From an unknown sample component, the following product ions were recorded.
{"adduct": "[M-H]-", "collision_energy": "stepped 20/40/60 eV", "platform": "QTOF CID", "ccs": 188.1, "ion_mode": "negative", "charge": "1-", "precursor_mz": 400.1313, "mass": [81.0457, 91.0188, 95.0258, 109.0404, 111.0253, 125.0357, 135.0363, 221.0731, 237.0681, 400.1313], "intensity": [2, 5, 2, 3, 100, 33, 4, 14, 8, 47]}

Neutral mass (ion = [M-H]-): 400.1313 + 1.0073 = 401.1386 Da.
Elemental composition C20H20FN3O5 (-0.3 ppm, RDBE 12), picked from 141 formulas within 10 ppm.
Fragment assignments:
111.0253 C6H4FO-, loss of C14H15N3O4
91.0188 C6H3O-, loss of C14H16FN3O4
Fragmentation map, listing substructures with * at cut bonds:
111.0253 *Oc1ccc(F)cc1
91.0188 *Oc1ccc(*)cc1
Here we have N-[4-(3,4-dimethoxyphenyl)-1,2,5-oxadiazol-3-yl]-2-(4-fluorophenoxy)butanamide, C20H20FN3O5, whose SMILES is CCC(Oc1ccc(F)cc1)C(=O)Nc1nonc1-c1ccc(OC)c(OC)c1.
